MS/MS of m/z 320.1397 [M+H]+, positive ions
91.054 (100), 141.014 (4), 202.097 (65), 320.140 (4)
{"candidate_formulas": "C11H19ClFN7O (+0.2 ppm), C14H20F3N3S (-1.8 ppm), C16H18FN3O3 (-2.5 ppm), C10H23ClFN3O5 (+4.4 ppm), C9H23FN3O6P (+4.9 ppm); 23 CHNOPSFCl formulas within 5 ppm", "formula": "C16H18FN3O3", "smiles": "Cc1ccc(=O)n(C(C)C(=O)NCCOc2ccc(F)cc2)n1", "instrument": "Orbitrap ID-X", "collision_energy": "NCE 30%"}
